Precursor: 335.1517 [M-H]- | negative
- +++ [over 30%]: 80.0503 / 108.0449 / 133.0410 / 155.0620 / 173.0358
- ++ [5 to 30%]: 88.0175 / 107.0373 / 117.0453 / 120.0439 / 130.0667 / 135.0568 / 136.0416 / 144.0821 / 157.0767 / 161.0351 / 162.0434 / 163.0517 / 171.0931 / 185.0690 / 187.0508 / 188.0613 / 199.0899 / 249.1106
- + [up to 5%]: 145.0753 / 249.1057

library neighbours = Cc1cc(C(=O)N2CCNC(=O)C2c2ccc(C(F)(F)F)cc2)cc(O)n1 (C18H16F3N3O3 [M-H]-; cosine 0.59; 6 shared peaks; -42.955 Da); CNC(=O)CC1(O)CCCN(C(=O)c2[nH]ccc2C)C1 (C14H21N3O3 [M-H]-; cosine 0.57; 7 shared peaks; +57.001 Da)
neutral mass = 336.1586
candidate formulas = C10H22FN8O2P (+0.7 ppm), C19H20N4O2 (+1.0 ppm), C19H28OS2 (+2.4 ppm), C12H25N4O5P (+8.1 ppm); 45 CHNOPSFCl formulas within 10 ppm
formula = C19H20N4O2
fragments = 199.0899 C12H11N2O-; 171.0931 C11H11N2-; 136.0416 C7H6NO2-; 135.0568 C7H7N2O-; 133.0410 C7H5N2O-; 108.0449 C6H6NO-; 88.0175 C6H2N-; 80.0503 C5H6N-
groups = amide, benzene ring, pyridine, pyrazole
smiles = O=C(Nc1cnn(-c2cc(C)ccc2C)c1C)c1cc(C)nc(O)c1
instrument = Bruker timsTOF Pro 2
collision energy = 60 eV
ccs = 194.4
